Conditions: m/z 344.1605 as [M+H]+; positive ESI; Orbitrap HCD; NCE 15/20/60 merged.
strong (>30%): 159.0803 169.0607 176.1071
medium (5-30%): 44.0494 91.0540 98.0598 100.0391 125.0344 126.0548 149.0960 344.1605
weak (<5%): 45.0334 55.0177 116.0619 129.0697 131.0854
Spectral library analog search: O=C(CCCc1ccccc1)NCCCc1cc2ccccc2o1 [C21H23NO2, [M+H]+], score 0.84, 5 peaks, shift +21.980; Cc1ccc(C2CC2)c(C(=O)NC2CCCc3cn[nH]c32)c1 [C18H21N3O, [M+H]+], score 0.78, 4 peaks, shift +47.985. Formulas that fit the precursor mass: C18H21N3O4 (+0.1 ppm), C9H23FN7O4P (-0.3 ppm), C12H27Cl2N5O2 (-2.8 ppm); 26 CHNOPSFCl formulas within 5 ppm. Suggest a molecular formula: C18H21N3O4. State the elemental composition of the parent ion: C18H22N3O4+. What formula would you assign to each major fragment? 176.1071 C11H14NO+; 169.0607 C7H9N2O3+; 159.0803 C11H11O+. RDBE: 10. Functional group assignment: amide, alcohol, benzene ring, pyrimidine. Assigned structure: C1CCc2cc(C(=O)NCc3cn(CCO)c(=O)[nH]c3=O)ccc2C1.
